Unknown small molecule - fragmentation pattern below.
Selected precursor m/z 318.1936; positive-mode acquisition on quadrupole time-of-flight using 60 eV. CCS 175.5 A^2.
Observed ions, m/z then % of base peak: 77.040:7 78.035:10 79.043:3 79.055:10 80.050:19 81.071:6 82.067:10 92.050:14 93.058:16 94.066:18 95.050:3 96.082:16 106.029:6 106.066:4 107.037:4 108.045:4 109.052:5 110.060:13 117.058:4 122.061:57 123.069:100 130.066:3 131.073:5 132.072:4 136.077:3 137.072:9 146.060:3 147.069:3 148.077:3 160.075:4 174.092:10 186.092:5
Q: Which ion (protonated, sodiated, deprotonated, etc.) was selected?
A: [M+H]+
Q: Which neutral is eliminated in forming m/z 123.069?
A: C11H17NO2
Q: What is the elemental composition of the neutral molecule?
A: C16H23N5O2
Q: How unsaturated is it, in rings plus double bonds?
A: 8
Q: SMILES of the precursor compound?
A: COc1ccnc(CNC2CCCCC2n2cc(CO)nn2)c1
Q: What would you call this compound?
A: {1-[(1R,2S)-2-{[(4-methoxypyridin-2-yl)methyl]amino}cyclohexyl]-1H-1,2,3-triazol-4-yl}methanol
